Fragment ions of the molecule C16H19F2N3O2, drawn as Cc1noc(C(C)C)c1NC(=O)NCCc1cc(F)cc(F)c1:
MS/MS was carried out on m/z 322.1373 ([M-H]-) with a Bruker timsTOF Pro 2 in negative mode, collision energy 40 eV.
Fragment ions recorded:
98.013 659
124.015 389
127.036 867
139.038 211
139.087 143
141.067 999
238.057 268
264.058 206
